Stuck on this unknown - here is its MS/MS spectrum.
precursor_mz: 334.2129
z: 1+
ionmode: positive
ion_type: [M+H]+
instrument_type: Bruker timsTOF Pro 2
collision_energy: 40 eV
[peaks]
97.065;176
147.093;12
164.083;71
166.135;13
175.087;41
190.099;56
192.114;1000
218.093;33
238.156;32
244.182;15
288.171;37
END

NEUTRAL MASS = 333.2052
PRECURSOR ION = C18H28N3O3+
FRAGMENTS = 192.114 C10H14N3O+, 190.099 C10H12N3O+, 97.065 C6H9O+
FORMULA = C18H27N3O3
RDBE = 7
GROUPS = ester; amide; piperidine; imidazole
SMILES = CC1(C)CC1C(=O)N1CCC(c2nc(C)c(C(=O)OCC)[nH]2)CC1
NAME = ethyl 2-{1-[(1S)-2,2-dimethylcyclopropanecarbonyl]piperidin-4-yl}-4-methyl-1H-imidazole-5-carboxylate
